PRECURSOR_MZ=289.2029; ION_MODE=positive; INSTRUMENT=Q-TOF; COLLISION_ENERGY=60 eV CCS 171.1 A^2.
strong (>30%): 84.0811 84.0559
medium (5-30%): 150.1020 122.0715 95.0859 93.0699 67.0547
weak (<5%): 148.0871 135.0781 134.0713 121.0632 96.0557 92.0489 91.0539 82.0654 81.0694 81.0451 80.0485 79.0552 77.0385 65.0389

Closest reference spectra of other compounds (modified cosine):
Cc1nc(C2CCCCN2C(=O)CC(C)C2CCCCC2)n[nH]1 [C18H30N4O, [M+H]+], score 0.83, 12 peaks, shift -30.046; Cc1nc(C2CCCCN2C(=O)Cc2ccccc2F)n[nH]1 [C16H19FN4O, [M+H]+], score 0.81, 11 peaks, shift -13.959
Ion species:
[M+H-H2O]+
Write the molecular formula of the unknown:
C16H26N4O2
What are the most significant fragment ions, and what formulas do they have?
150.1020 C8H12N3+, 134.0713 C7H8N3+, 122.0715 C6H8N3+, 95.0859 C7H11+, 93.0699 C7H9+, 84.0811 C5H10N+, 84.0559 C3H6N3+, 67.0547 C5H7+
Which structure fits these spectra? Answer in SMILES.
Cc1nc(C2CCCCN2C(=O)CC2(O)CCCCC2)n[nH]1
Any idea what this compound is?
2-(1-hydroxycyclohexyl)-1-[2-(5-methyl-1H-1,2,4-triazol-3-yl)piperidin-1-yl]ethan-1-one
